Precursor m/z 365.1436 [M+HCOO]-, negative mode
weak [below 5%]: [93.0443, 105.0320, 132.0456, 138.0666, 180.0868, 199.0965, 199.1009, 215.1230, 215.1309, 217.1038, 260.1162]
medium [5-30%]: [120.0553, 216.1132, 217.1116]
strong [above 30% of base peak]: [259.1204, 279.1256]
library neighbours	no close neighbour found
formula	C13H19F3N4O2
smiles	NC(=O)CC1(O)CCCN(Cc2nccn2CC(F)(F)F)C1
instrument	Bruker timsTOF Pro 2
collision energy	20/40/60 eV combined
ccs	182.4
